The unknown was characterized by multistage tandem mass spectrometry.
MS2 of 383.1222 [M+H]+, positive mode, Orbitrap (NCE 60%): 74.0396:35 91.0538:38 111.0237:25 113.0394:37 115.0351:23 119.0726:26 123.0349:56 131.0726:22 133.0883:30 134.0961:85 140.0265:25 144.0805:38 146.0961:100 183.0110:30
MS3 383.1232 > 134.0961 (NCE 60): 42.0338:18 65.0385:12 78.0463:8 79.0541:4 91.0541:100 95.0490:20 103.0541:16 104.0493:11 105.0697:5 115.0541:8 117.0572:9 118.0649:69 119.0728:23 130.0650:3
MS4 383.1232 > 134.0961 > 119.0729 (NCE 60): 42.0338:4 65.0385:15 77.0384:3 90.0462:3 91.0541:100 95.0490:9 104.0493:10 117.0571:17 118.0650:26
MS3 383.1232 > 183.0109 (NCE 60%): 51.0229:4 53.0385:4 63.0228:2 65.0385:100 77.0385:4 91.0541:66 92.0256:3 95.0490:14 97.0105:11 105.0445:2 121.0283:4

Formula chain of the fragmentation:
C18H21F2N2O3S+ -(C9H9F2NO3S)-> C9H12N+ -(CH3)-> C8H9N+
C18H21F2N2O3S+ -(C10H14F2N2)-> C8H7O3S+
FORMULA	C18H20F2N2O3S
SMILES	CN1CCN(S(=O)(=O)c2ccccc2OC(F)F)C(c2ccccc2)C1
